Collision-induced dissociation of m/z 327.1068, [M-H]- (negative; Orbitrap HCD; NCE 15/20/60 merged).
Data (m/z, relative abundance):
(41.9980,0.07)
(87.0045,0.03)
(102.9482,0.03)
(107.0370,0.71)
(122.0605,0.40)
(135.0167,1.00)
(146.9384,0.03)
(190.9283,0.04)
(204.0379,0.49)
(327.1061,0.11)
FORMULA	C14H15F3N4O2
SMILES	COc1cccc(NC(=O)NCCn2ccc(C(F)(F)F)n2)c1
